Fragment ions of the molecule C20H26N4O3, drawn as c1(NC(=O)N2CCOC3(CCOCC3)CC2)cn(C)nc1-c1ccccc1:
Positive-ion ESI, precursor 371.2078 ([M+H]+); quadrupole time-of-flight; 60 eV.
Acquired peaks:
200.0829|61
185.0595|12
182.0720|100
167.0486|26
159.0564|14
155.0616|16
145.0772|14
132.0455|17
Collision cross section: 197.7
